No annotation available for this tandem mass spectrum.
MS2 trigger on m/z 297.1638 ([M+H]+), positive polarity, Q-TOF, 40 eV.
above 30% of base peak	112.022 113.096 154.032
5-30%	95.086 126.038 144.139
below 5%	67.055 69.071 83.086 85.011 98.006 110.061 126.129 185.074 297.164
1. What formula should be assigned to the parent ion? C15H25N2O2S+
2. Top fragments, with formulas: 154.032 C7H8NOS+; 144.139 C8H18NO+; 126.038 C6H8NS+; 113.096 C7H13O+; 112.022 C5H6NS+; 110.061 C6H8NO+; 95.086 C7H11+; 83.086 C6H11+
3. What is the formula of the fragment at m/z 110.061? C6H8NO+
4. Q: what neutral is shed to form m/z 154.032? C8H17NO
5. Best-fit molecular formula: C15H24N2O2S
6. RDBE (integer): 5
7. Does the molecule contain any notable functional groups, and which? amide, thiazole
8. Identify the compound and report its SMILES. Cc1ncsc1CCC(=O)N(C)CCC1CCOCC1
